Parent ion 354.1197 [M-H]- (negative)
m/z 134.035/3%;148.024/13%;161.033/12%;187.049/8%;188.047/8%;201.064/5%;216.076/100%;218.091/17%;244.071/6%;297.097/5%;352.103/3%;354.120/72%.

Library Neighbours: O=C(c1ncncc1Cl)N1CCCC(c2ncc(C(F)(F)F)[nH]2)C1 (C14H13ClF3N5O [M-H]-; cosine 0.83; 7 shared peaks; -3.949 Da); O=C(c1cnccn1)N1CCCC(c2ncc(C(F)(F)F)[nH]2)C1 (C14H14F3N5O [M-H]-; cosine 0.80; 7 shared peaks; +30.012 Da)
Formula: C15H16F3N5O2
Fragments: 244.071 C10H9F3N3O-, 218.091 C9H11F3N3-, 216.076 C9H9F3N3-, 187.049 C8H6F3N2-, 161.033 C6H4F3N2-
Smiles: COc1ccc(C(=O)N2CCCC(c3ncc(C(F)(F)F)[nH]3)C2)nn1
Instrument: Bruker timsTOF Pro 2
Collision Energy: 40 eV
Ccs: 174.5
